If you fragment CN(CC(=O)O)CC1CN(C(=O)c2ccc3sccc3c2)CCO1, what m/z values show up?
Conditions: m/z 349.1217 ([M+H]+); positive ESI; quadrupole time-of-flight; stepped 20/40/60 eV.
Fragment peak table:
<peaks>
89.0397 = 49
133.0117 = 467 C8H5S+
161.0070 = 1000 C9H5OS+
260.0749 = 110 C14H14NO2S+
303.1177 = 23 C16H19N2O2S+
349.1222 = 528 C17H21N2O4S+
</peaks>
